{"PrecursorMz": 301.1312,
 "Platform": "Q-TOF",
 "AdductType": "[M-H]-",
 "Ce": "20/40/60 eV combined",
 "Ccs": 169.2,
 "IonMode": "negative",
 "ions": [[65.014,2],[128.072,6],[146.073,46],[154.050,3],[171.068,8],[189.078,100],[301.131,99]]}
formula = C15H18N4O3
smiles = Cc1cc(C)n2ncc(C(=O)NC3CCCC3C(=O)O)c2n1
